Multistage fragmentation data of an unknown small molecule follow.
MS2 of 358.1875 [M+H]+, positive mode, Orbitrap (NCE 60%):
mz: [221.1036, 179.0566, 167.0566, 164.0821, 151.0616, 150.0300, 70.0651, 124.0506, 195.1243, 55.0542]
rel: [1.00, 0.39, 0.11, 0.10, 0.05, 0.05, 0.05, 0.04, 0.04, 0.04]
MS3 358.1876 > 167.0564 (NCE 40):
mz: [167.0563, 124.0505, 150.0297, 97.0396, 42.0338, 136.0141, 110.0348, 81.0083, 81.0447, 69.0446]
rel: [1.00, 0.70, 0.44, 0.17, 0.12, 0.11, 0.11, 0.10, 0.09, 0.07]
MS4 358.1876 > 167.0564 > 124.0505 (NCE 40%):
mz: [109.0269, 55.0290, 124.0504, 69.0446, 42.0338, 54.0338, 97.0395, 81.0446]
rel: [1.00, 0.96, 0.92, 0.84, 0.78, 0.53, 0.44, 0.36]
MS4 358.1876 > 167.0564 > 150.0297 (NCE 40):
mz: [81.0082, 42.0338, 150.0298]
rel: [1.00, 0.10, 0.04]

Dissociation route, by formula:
C18H24N5O3+ -(C12H17NO)-> C6H7N4O2+ -(CHNO)-> C5H6N3O+
C18H24N5O3+ -(C12H17NO)-> C6H7N4O2+ -(H3N)-> C6H4N3O2+
- Elemental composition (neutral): C18H23N5O3
- Best-matching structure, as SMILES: COc1ccc(NC(=O)Nc2cnc(OC)nc2N2CCCC2)c(C)c1
